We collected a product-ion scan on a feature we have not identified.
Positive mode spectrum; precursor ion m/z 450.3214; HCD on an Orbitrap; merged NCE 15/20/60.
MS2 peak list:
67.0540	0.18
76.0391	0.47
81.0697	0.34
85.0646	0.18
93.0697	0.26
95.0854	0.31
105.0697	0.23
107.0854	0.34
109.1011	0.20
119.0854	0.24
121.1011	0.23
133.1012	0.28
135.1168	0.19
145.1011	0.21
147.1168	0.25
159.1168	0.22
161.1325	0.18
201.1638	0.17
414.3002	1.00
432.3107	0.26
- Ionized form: [M+H]+
- Exact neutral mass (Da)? 449.3141
- State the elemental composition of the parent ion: C26H44NO5+
- Peak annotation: 414.3002 C26H40NO3+; 107.0854 C8H11+; 95.0854 C7H11+; 81.0697 C6H9+; 76.0391 C2H6NO2+
- Assignment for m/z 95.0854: C7H11+
- Neutral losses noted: H4O2 (two waters) to 414.3002
- What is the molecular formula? C26H43NO5
- Sum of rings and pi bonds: 6
- Which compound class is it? Bile acids, alcohols and derivatives
- Biosynthetic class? Terpenoids; Steroids; Cholane steroids
- Groups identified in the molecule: carboxylic acid, amide, alcohol, steroid-type tetracycle
- Tentative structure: C1CC(O)CC2CC(O)C3C(CCC4(C)C(C(C)CCC(=O)NCC(=O)O)CCC34)C12C
- What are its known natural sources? Homo sapiens
